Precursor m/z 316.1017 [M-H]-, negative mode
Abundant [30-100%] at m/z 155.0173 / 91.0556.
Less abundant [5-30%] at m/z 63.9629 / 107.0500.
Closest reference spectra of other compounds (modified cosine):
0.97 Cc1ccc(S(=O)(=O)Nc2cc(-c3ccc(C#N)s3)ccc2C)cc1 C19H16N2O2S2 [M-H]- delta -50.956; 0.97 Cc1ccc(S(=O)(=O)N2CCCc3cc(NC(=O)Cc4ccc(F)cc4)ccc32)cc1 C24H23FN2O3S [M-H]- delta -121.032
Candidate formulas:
C9H21ClFN5O2S (+0.4 ppm), C17H19NO3S (+1.3 ppm), C11H24ClNO5S (+8.2 ppm), C17H16FNO4 (+8.3 ppm); 48 CHNOPSFCl formulas within 10 ppm
Assigned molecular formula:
C17H19NO3S
Give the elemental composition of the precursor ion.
C17H18NO3S-
Main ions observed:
155.0173 C7H7O2S-, 91.0556 C7H7-, 63.9629 O2S-
Substructures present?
amide; sulfone; benzene ring
Please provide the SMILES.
Cc1ccc(S(=O)(=O)CCC(=O)Nc2ccccc2C)cc1
MS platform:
Bruker timsTOF Pro 2
Collision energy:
40 eV
CCS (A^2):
166.8
